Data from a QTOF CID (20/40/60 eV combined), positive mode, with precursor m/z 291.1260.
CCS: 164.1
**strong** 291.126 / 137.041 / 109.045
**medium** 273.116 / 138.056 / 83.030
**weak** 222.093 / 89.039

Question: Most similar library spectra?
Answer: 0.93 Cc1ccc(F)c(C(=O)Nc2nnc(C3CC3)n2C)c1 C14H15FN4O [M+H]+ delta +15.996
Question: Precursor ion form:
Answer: [M+H]+
Question: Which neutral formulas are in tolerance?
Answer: C14H15FN4O2 (+2.8 ppm), C14H18N4OS (-4.9 ppm), C17H22S2 (+8.4 ppm), C9H18N6O3S (+9.0 ppm); 30 CHNOPSFCl formulas within 10 ppm
Question: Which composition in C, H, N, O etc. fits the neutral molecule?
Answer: C14H15FN4O2
Question: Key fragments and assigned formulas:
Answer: 273.116 C14H14FN4O+, 137.041 C8H6FO+, 109.045 C7H6F+
Question: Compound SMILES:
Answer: Cc1cccc(C(=O)NC2CCOC2c2ncn[nH]2)c1F
